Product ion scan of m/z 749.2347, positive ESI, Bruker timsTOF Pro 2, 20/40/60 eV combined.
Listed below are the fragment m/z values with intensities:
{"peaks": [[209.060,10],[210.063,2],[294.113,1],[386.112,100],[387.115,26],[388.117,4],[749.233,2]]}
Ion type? [2M+Na]+. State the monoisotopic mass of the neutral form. 363.1219. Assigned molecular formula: C20H17N3O4. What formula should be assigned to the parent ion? C40H34N6NaO8+. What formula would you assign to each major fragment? 386.112 C20H17N3NaO4+. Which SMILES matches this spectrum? Cc1c(C(=O)N2CCOCC2c2ncon2)oc2c1ccc1ccccc12.
